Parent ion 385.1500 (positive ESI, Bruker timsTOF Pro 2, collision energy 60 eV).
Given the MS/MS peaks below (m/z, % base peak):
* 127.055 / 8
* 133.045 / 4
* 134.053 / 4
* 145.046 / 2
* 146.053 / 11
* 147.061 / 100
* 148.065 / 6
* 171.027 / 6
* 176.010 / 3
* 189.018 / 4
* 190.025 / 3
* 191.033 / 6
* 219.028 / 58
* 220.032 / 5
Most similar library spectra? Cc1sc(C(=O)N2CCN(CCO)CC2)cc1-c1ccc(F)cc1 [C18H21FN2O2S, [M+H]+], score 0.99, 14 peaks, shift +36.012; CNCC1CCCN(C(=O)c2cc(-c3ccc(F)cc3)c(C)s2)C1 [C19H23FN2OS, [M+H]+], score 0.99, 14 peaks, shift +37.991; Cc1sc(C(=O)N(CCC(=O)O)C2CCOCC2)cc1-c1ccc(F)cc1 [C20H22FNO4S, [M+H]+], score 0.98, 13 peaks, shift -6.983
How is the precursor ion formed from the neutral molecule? [M+H]+
Enter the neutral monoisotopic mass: 384.1420
Candidate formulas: C19H28O4S2 (-0.5 ppm), C20H21FN4OS (+1.9 ppm), C16H27Cl2F5 (+4.5 ppm), C16H27ClF2N2O2S (-5.9 ppm), C15H28O9S (-7.0 ppm); 118 CHNOPSFCl formulas within 10 ppm
What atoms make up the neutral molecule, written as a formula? C20H21FN4OS
Give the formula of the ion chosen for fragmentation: C20H22FN4OS+
For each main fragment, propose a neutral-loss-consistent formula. 219.028 C12H8FOS+, 191.033 C11H8FS+, 190.025 C11H7FS+, 189.018 C11H6FS+, 176.010 C10H5FS+
Proposed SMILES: c1c(C(=O)N2CCN(c3cnn(C)c3)CC2)sc(C)c1-c1ccc(F)cc1
